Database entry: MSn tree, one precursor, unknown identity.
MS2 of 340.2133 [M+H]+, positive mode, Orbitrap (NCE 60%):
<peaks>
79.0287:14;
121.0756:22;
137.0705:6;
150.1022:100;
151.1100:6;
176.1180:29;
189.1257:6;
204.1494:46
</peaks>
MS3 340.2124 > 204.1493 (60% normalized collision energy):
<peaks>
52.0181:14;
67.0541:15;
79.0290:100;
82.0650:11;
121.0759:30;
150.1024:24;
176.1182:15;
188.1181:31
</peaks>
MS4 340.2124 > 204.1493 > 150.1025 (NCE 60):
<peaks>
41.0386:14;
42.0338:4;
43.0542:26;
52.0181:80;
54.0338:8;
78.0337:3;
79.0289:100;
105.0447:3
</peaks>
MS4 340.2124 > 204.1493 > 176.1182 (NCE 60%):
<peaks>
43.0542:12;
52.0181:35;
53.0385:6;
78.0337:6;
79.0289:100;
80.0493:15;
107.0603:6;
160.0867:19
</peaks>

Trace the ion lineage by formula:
C19H26N5O+ -(C7H8N2O)-> C12H18N3+ -(C4H6)-> C8H12N3+
C19H26N5O+ -(C7H8N2O)-> C12H18N3+ -(C2H4)-> C10H14N3+
1. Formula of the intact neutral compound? C19H25N5O
2. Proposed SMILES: CC(C)c1nccc(N2CCC(COc3ccc(C4CC4)nn3)C2)n1
